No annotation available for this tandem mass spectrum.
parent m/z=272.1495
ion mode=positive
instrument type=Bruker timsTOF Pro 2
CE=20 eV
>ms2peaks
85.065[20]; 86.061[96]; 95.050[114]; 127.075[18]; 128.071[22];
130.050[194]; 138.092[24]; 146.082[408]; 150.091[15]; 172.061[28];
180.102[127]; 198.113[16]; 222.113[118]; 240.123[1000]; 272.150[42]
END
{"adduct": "[M+H]+", "neutral_mass": "271.1420", "precursor_ion": "C13H22NO5+", "fragments": "240.123 C12H18NO4+; 222.113 C12H16NO3+; 180.102 C10H14NO2+; 146.082 C6H12NO3+; 130.050 C5H8NO3+", "neutral_losses": "CH4O (methanol) to 240.123", "formula": "C13H21NO5", "rdbe": "4", "groups": "carboxylic acid, amide, methoxy, morpholine", "smiles": "COC1(CC(=O)N2CCOCC2CC(=O)O)CCC1", "name": "2-{4-[2-(1-methoxycyclobutyl)acetyl]morpholin-3-yl}acetic acid"}
